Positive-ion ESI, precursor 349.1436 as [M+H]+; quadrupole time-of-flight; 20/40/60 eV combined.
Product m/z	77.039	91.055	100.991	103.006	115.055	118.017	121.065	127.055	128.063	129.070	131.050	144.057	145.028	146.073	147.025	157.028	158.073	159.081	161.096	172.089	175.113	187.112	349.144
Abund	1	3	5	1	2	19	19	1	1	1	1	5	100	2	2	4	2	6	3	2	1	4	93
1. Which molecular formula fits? C17H21ClN4O2
2. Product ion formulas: 187.112 C13H15O+; 159.081 C11H11O+; 121.065 C8H9O+
3. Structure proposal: COc1ccc(C2(CNc3ncnc(N)c3Cl)CCOCC2)cc1
